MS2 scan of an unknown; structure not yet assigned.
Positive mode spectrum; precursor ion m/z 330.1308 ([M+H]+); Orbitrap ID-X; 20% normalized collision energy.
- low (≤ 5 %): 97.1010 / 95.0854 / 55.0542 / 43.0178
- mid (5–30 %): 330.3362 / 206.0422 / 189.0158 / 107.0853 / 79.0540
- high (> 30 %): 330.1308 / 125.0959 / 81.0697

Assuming [M+H]+, what neutral mass results? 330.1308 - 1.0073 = 329.1235 Da.
Of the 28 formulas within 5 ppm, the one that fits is C16H18F3NO3 (-1.1 ppm, RDBE 7).
Subformula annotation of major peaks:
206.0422 C8H7F3NO2+, loss of C8H12O
189.0158 C8H4F3O2+, loss of C8H15NO
125.0959 C8H13O+, loss of C8H6F3NO2
107.0853 C8H11+, loss of C8H8F3NO3
95.0854 C7H11+, loss of C9H8F3NO3
81.0697 C6H9+, loss of C10H10F3NO3
79.0540 C6H7+, loss of C10H12F3NO3
Structural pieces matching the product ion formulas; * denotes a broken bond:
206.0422 *NC(=O)c1cccc(OC(F)(F)F)c1
189.0158 *C(=O)c1cccc(OC(F)(F)F)c1
125.0959 *C1CCC12CCOCC2
79.0540 *c1cccc(*)c1
Compound: O=C(NC1CCC12CCOCC2)c1cccc(OC(F)(F)F)c1; Formula: C16H18F3NO3
